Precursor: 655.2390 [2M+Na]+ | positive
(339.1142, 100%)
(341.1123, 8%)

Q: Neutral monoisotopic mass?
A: 316.1245
Q: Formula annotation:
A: C17H20N2O2S
Q: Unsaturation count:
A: 9
Q: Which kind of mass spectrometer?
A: Bruker timsTOF Pro 2
Q: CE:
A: 20/40/60 eV combined
Q: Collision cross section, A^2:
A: 248.0
